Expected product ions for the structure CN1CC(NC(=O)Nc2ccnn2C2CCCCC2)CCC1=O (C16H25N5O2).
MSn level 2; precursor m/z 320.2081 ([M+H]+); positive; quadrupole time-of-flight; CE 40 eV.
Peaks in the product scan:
- Dominant (over 30%): 84.056 [C3H6N3+] 110.035 [C4H4N3O+] 112.076 [C6H10NO+] 129.102 [C6H13N2O+]
- Intermediate (5 to 30%): 70.066 [C4H8N+] 83.086 [C6H11+] 98.060 [C5H8NO+] 155.082 [C7H11N2O2+] 207.087 [C9H11N4O2+]
- Minor (up to 5%): 82.040 [C3H4N3+] 86.060 [C4H8NO+] 164.083 [C8H10N3O+]
Collision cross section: 178.6
